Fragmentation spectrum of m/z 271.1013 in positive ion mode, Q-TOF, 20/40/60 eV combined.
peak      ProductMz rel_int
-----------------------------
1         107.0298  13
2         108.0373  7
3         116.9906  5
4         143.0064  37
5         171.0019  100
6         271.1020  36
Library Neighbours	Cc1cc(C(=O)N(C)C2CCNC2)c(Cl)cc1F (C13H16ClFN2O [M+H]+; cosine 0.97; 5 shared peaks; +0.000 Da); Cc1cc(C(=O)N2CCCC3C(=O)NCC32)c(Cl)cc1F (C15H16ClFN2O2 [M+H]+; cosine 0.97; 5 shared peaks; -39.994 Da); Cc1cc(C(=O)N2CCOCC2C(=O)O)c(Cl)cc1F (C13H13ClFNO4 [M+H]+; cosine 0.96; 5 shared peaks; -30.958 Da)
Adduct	[M+H]+
Neutral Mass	270.0935
Candidate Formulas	C14H14N4S (+0.4 ppm), C13H16ClFN2O (+1.9 ppm), C10H17ClF2N2O2 (-2.4 ppm), C11H20F2OS2 (+6.1 ppm), C9H20FN2O2PS (-10.0 ppm); 27 CHNOPSFCl formulas within 10 ppm
Formula	C13H16ClFN2O
Groups	amide, primary amine, benzene ring, pyrrolidine, aryl fluoride, aryl chloride
Smiles	Cc1cc(C(=O)N2CCC(CN)C2)c(Cl)cc1F
